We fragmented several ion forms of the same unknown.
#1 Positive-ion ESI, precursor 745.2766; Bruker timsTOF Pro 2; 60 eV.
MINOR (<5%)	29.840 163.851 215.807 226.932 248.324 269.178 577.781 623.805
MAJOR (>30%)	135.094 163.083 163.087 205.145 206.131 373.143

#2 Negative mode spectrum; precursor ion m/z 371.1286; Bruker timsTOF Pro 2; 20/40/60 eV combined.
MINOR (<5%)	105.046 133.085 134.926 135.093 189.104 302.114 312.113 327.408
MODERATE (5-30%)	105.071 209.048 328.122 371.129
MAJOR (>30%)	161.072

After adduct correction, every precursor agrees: 372.1347 from 745.2766 as [2M+H]+; 372.1359 from 371.1286 as [M-H]-.
Which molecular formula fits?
C19H21ClN4O2
Note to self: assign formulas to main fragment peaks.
from the [2M+H]+ precursor, 373.143 C19H22ClN4O2+; 205.145 C11H17N4+; 163.087 C9H11N2O+
Structure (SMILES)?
C1CNC(=O)C(c2ccccc2Cl)N1C(=O)Cc1n[nH]c2c1CCCC2
